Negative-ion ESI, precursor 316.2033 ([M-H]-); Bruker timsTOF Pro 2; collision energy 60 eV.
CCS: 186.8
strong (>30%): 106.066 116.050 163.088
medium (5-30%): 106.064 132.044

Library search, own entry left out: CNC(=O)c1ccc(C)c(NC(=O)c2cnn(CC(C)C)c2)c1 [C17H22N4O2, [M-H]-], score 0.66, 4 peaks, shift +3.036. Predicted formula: C18H27N3O2. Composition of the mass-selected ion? C18H26N3O2-. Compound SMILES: CNC(=O)c1ccc(C)c(NC(=O)C(N)CC2CCCCC2)c1.
